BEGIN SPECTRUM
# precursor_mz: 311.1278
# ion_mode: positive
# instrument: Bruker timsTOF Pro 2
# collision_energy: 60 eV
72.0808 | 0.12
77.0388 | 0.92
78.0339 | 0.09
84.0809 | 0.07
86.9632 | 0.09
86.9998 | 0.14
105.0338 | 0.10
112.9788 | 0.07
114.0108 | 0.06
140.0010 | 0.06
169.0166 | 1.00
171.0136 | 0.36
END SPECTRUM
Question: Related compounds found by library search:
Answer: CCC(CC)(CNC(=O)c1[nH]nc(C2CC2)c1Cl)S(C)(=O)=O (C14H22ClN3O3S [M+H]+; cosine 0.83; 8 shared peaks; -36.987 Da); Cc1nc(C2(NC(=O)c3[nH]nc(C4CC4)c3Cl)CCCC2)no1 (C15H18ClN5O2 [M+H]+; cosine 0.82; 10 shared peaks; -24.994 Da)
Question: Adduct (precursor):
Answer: [M+H]+
Question: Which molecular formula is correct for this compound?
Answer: C14H19ClN4O2
Question: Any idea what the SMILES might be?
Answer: CCN1CCCN(C(=O)c2[nH]nc(C3CC3)c2Cl)CC1=O
Question: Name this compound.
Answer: 4-(4-chloro-3-cyclopropyl-1H-pyrazole-5-carbonyl)-1-ethyl-1,4-diazepan-2-one
